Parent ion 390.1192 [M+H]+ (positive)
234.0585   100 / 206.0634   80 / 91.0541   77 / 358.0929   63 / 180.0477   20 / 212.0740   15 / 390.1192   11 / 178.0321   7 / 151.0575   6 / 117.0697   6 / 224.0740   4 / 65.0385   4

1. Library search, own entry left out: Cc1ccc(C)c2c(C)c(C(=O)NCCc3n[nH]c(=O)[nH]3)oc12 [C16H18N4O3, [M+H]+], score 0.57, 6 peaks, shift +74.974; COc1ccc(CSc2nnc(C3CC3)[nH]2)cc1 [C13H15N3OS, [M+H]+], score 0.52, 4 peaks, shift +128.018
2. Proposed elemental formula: C20H23NO3S2
3. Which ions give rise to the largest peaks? 234.0585 C12H12NO2S+, 206.0634 C11H12NOS+, 91.0541 C7H7+
4. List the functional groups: ester, amide, methoxy, thioether, benzene ring, thiophene
5. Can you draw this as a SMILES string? COC(=O)c1c(NC(=O)C(C)SCc2ccccc2)sc2c1CCCC2
6. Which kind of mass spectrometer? Orbitrap ID-X, MSn scans merged into one pseudo-MS2
7. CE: stepped or merged NCE 15/20/40/60
